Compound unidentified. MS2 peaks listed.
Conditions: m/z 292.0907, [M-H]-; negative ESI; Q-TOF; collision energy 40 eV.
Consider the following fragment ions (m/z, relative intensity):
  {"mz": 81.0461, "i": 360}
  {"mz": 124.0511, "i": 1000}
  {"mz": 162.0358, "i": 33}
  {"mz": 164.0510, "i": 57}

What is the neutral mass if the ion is [M-H]-? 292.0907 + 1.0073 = 293.0980 Da.
Tolerance 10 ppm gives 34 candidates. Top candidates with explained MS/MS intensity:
C9H19N5O2S2 -0.1 ppm, 100%
C7H13F2N9S -1.0 ppm, 100%
C14H13F2N3O2 +1.3 ppm, 100%
C9H16F5N3S -1.8 ppm, 100%
C9H14ClF2N7 +4.3 ppm, 100%
Fragment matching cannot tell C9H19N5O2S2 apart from C14H13F2N3O2; the correct formula is C14H13F2N3O2 (+1.3 ppm, RDBE 9).
My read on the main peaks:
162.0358 C9H5FNO-, loss of C5H7FN2O
124.0511 C5H6N3O-, loss of C9H6F2O
81.0461 C4H5N2-, loss of C10H7F2NO2
Output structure Cc1cc(NC(=O)CCc2cc(F)ccc2F)nc(=O)[nH]1, formula C14H13F2N3O2.
